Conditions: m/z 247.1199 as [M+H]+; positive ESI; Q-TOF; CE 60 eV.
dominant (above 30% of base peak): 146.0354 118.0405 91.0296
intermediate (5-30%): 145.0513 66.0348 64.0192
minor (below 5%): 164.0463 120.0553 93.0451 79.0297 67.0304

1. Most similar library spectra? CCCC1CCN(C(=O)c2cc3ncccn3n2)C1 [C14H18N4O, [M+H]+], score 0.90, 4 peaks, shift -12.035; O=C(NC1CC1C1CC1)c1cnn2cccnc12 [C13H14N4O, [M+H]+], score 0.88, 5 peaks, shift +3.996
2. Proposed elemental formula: C12H14N4O2
3. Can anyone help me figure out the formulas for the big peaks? 146.0354 C7H4N3O+, 145.0513 C7H5N4+, 118.0405 C6H4N3+
4. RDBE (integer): 8
5. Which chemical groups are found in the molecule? amide, morpholine, imidazole, pyrimidine
6. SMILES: CC1COCCN1C(=O)c1cn2cccnc2n1
